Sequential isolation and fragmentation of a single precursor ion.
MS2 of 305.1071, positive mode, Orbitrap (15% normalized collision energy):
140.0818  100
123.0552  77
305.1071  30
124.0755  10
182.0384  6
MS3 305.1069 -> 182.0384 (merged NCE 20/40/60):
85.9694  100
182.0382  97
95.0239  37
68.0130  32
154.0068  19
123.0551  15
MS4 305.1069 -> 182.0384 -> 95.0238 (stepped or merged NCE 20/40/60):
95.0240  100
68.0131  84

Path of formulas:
C14H17N4O2S+ -(C7H9NO)-> C7H8N3OS+ -(C3H5NS)-> C4H3N2O+
How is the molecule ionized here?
[M+H]+
Candidate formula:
C14H16N4O2S
Report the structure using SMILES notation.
c1c(C(=O)NC(=S)Nc2cccc(OC)c2)cnn1CC
